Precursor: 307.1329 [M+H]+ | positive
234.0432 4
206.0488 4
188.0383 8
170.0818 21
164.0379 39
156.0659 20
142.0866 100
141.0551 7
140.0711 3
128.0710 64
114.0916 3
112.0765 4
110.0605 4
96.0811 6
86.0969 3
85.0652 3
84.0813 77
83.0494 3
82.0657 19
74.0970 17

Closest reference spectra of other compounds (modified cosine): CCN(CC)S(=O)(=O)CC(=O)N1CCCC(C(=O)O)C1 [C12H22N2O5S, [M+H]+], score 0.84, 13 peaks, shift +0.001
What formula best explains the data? C12H22N2O5S
Annotate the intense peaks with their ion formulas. 170.0818 C8H12NO3+; 164.0379 C5H10NO3S+; 142.0866 C7H12NO2+; 128.0710 C6H10NO2+; 84.0813 C5H10N+
Can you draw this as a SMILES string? CCN(CC)S(=O)(=O)CC(=O)N1CCC(C)(C(=O)O)C1
MS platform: Bruker timsTOF Pro 2
CE: 40 eV
Collision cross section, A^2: 168.8
